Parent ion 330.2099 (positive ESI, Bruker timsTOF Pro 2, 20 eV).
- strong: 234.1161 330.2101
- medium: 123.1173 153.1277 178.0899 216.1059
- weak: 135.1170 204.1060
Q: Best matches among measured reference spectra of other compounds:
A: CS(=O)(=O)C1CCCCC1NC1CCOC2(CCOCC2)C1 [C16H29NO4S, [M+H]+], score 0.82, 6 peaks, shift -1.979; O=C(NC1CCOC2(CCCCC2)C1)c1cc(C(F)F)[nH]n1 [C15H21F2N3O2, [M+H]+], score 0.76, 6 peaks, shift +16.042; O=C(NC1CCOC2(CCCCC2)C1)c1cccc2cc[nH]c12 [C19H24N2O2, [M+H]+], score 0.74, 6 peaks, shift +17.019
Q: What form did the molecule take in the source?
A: [M+H]+
Q: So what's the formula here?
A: C17H31NO3S
Q: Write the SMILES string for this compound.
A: CS(=O)(=O)C1CCCCC1NC1CCOC2(CCCCC2)C1
